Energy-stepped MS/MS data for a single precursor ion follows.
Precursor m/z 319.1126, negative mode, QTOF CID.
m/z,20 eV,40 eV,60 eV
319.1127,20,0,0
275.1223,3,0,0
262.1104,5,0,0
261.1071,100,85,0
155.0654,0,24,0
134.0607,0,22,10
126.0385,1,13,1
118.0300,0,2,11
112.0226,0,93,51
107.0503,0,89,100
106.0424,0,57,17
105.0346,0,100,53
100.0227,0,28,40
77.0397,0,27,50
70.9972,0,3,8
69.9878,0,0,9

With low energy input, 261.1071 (C14H17N2OS-) is the prominent product ion; with high energy input, 107.0503 (C7H7O-) is.
{"adduct": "[M-H]-", "fragments": "261.1071 C14H17N2OS-; 155.0654 C7H11N2S-; 134.0607 C8H8NO-; 126.0385 C6H8NS-; 112.0226 C5H6NS-; 107.0503 C7H7O-; 106.0424 C7H6O-; 105.0346 C7H5O-", "formula": "C16H20N2O3S", "smiles": "C(Oc1ccc(CN(C)Cc2csc(CC)n2)cc1)C(=O)O"}
